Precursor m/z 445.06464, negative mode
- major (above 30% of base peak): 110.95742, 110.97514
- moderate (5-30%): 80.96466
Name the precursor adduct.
[M+Cl]-
Formulas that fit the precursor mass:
C20H23ClO5S (-0.6 ppm), C12H18ClF2N8O2P (+1.3 ppm), C21H16ClFN4O2 (+1.6 ppm); 118 CHNOPSFCl formulas within 5 ppm
Best-fit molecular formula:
C20H23ClO5S
Which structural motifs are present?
ketone; alcohol; methoxy; thioether; benzene ring; aryl chloride
What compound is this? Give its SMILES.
c1cc(Cl)ccc1C(=O)CC(SCCO)c1cc(OC)c(OC)c(OC)c1
Which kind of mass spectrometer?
Orbitrap ID-X
Which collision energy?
20% (normalized)
